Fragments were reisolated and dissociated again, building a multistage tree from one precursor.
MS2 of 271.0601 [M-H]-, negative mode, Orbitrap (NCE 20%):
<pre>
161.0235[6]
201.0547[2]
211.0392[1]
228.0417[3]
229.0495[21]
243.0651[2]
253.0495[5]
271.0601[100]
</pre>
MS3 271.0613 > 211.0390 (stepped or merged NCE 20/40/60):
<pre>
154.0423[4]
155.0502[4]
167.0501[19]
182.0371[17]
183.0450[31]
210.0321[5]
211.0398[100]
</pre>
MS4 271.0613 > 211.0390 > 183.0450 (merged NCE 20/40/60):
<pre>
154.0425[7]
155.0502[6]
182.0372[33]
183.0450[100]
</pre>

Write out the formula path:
C15H11O5- -(C2H4O2)-> C13H7O3- -(CO)-> C12H7O2-
Question: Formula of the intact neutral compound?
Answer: C15H12O5
Question: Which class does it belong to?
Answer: Organooxygen compounds
Question: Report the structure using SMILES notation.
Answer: O=C1COc2cc(O)ccc2-c2cc(O)c(O)cc2C1
Question: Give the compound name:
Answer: Protosappanin A
